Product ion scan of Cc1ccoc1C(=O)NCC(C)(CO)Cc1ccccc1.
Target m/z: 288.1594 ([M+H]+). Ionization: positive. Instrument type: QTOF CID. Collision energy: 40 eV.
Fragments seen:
# MZ,Abundance,label
91.055,145,C7H7+
105.070,52,C8H9+
109.029,999,C6H5O2+
117.070,127,C9H9+
126.056,29,C6H8NO2+
130.078,48,C10H10+
143.086,24,C11H11+
145.102,139,C11H13+
